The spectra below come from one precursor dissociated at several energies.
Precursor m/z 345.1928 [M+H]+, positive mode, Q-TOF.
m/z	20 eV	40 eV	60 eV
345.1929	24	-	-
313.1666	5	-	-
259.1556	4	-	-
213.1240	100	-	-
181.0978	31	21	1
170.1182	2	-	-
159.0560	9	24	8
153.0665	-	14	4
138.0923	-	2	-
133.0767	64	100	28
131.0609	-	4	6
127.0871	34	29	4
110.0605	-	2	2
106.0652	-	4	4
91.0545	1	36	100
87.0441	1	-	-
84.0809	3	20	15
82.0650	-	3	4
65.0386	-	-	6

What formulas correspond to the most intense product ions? 159.0560 C9H7N2O+; 133.0767 C8H9N2+; 127.0871 C6H11N2O+; 91.0545 C7H7+; 84.0809 C5H10N+
Formula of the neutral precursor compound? C18H24N4O3
Q: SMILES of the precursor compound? N1(C(=O)CCOC)CCC(Nc2nc(-c3ccc(C)cc3)no2)CC1
Putative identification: 3-methoxy-1-(4-{[3-(4-methylphenyl)-1,2,4-oxadiazol-5-yl]amino}piperidin-1-yl)propan-1-one
